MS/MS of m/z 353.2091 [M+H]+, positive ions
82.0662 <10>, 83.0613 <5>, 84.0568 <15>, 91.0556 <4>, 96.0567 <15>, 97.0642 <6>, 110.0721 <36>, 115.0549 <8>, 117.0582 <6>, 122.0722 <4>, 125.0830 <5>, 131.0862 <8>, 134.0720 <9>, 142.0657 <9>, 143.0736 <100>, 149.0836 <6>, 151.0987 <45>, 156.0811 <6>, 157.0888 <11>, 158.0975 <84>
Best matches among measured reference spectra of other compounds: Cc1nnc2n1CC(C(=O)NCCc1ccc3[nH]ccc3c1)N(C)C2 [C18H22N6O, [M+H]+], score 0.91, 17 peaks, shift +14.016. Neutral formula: C19H24N6O. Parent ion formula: C19H25N6O+. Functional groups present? amide, tertiary amine, benzene ring, indole. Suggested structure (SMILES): Cc1cccc2[nH]cc(CCNC(=O)C3Cn4c(C)nnc4CN3C)c12. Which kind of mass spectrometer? Bruker timsTOF Pro 2. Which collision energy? 60 eV. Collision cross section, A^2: 173.2.
